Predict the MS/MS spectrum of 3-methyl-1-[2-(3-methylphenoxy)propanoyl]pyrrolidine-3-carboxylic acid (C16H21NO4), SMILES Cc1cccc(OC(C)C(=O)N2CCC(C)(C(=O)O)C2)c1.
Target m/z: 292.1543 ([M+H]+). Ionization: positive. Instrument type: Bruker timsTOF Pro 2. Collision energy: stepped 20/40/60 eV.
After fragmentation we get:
mz = 84.081 | abundance = 724; mz = 91.055 | abundance = 581; mz = 130.087 | abundance = 628; mz = 135.081 | abundance = 912; mz = 156.103 | abundance = 623; mz = 184.098 | abundance = 278; mz = 185.105 | abundance = 399; mz = 292.155 | abundance = 1000
